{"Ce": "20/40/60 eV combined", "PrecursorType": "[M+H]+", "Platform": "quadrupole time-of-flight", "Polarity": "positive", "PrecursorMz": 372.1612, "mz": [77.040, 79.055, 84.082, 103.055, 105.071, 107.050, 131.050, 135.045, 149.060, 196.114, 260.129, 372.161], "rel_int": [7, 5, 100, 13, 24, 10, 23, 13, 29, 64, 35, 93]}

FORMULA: C21H22FNO4
SMILES: O=C(O)c1ccc(CCC(=O)N2CCC(Oc3ccc(F)cc3)CC2)cc1
